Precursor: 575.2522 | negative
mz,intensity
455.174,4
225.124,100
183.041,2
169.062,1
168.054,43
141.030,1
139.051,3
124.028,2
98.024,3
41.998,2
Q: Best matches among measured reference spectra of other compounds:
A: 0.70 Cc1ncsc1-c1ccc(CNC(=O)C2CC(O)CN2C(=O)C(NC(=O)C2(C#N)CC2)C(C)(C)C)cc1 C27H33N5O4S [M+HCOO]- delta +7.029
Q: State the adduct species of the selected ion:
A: [M+HCOO]-
Q: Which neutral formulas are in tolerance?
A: C22H36ClF5N6O (-3.6 ppm), C27H38N4O5S (-4.3 ppm), C25H43ClN4O2S2 (+4.5 ppm); 150 CHNOPSFCl formulas within 5 ppm
Q: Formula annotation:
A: C27H38N4O5S
Q: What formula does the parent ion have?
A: C28H39N4O7S-
Q: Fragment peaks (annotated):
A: 225.124 C11H17N2O3-; 168.054 C7H8N2O3-
Q: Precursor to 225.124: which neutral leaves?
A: C17H22N2O4S
Q: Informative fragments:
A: 41.998 = cyanate
Q: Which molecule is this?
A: (S,R,S)-AHPC-Boc
Q: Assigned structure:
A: Cc1ncsc1-c1ccc(CNC(=O)C2CC(O)CN2C(=O)C(NC(=O)OC(C)(C)C)C(C)(C)C)cc1
Q: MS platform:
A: Orbitrap ID-X, MSn scans merged into one pseudo-MS2
Q: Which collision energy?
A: stepped or merged NCE 15/20/40/60
